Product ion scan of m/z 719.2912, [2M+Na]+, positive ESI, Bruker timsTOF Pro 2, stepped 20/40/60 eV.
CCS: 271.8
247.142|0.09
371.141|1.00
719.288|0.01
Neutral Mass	348.1508
Formula	C18H24N2O3S
Smiles	CC1CN(C(=O)C2CSc3ccccc3O2)CC1N1CCOCC1
